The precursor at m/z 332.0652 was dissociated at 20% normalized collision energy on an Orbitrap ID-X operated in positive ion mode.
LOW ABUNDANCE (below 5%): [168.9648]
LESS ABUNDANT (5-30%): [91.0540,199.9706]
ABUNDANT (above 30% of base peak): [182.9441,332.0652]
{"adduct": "[M+H]+", "formula": "C17H18BrNO", "smiles": "O=C(NCCCCc1ccccc1)c1cccc(Br)c1"}
